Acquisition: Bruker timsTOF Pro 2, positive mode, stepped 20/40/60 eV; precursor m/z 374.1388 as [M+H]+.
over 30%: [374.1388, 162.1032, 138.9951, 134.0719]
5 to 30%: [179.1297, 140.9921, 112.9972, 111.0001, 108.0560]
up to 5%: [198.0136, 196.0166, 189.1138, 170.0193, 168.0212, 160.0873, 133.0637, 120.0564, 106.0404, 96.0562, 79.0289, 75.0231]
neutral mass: 373.1306
formula: C18H20ClN5O2
smiles: O=C(CNC(=O)c1ccccc1Cl)NC1CCCN(c2ncccn2)C1
name: 2-[(2-chlorophenyl)formamido]-N-[1-(pyrimidin-2-yl)piperidin-3-yl]acetamide
